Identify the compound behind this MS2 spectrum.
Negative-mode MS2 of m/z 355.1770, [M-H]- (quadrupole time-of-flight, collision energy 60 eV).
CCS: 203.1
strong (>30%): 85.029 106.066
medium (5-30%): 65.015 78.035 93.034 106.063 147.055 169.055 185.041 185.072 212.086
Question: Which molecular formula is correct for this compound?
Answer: C19H24N4O3
Question: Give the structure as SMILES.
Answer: Cc1ccc(-n2nc(C)cc2NC(=O)N2CCOC3(CCOC3)C2)cc1
Question: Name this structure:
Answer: N-[3-methyl-1-(4-methylphenyl)-1H-pyrazol-5-yl]-2,6-dioxa-9-azaspiro[4.5]decane-9-carboxamide
